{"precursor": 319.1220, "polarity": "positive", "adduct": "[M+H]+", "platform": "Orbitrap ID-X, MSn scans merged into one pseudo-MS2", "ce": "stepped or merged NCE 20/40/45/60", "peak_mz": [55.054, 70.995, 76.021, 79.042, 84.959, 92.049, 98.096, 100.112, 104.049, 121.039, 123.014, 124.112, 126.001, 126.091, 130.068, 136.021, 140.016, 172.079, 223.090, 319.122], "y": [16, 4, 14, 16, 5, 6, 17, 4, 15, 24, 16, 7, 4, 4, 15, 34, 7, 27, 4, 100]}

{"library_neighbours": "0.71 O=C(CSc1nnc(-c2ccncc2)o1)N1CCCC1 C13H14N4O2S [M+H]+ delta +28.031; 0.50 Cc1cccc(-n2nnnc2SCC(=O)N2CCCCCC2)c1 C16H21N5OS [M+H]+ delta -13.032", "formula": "C15H18N4O2S", "smiles": "c1cnccc1-c1nnc(SCC(=O)N2CCCCCC2)o1"}
